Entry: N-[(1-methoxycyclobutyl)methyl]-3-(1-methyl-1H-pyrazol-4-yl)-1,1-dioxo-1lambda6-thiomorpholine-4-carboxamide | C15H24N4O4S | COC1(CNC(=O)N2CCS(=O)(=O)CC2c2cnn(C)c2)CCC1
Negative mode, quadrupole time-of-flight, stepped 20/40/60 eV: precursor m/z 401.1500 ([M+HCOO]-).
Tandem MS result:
> 30 %: m/z 214.064 [C8H12N3O2S-]
5–30 %: m/z 122.072 [C6H8N3-] 263.153
≤ 5 %: m/z 63.963 [O2S-] 81.045 [C4H5N2-] 122.075 263.147
CCS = 191.6
